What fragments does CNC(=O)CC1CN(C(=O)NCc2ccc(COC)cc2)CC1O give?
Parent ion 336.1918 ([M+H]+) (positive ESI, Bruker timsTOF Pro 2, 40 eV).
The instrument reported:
<pre>
82.066 0.20
91.055 0.24
98.061 0.17
103.055 0.14
105.071 0.38
110.061 0.46
119.050 0.12
124.077 0.14
128.071 0.43
135.081 1.00
159.113 0.37
185.093 0.47
</pre>
